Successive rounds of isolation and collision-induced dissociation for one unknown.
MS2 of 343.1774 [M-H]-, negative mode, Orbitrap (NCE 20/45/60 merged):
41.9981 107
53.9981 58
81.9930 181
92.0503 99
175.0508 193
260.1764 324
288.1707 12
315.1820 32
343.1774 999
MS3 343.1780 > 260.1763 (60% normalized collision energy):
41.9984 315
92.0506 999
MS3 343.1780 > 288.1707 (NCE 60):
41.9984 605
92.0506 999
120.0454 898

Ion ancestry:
C18H23N4O3- -(C3HNO2)-> C15H22N3O-
C18H23N4O3- -(C2HNO)-> C16H22N3O2-
FORMULA	C18H24N4O3
SMILES	c1c(C(=O)NCCC2CCN(C)CC2)ccc2c1NC(=O)CNC2=O
